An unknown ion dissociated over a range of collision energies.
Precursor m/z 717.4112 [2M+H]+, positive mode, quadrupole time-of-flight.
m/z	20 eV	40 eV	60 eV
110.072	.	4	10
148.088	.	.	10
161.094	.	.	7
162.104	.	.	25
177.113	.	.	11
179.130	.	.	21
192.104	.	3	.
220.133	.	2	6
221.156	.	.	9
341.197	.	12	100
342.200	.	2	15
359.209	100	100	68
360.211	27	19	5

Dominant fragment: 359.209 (C19H27N4O3+) at low energy, 341.197 (C19H25N4O2+) at high energy.
- Major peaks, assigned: 359.209 C19H27N4O3+; 341.197 C19H25N4O2+; 179.130 C9H15N4+; 177.113 C9H13N4+; 162.104 C9H12N3+; 148.088 C8H10N3+; 110.072 C5H8N3+
- What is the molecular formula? C19H26N4O3
- Resolved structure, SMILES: Cc1cccc(C)c1OCC(=O)NCC1CC(c2nncn2C)CC1O
